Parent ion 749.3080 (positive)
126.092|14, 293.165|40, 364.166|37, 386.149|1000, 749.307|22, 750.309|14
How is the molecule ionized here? [2M+Na]+
Which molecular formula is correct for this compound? C21H21N3O3
Groups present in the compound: amide; benzene ring; piperidine
Annotation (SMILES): CC1CCN(C(=O)c2nc(-c3cccc(Oc4ccccc4)c3)no2)CC1
State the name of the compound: 4-methyl-1-[3-(3-phenoxyphenyl)-1,2,4-oxadiazole-5-carbonyl]piperidine
Which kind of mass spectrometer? Bruker timsTOF Pro 2
Which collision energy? 20/40/60 eV combined
Collision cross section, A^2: 270.3
